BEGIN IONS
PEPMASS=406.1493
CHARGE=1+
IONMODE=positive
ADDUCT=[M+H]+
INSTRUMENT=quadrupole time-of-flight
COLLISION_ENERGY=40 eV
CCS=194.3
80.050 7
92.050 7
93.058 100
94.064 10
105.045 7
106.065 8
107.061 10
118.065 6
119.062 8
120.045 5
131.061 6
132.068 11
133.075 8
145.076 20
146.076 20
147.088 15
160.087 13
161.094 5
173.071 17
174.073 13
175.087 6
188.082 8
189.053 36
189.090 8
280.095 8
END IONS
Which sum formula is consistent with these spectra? C19H18F3N5O2. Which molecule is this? 5-methyl-1-[(pyridin-4-yl)methyl]-N-{[3-(2,2,2-trifluoroethoxy)phenyl]methyl}-1H-1,2,3-triazole-4-carboxamide. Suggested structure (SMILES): Cc1c(C(=O)NCc2cccc(OCC(F)(F)F)c2)nnn1Cc1ccncc1.
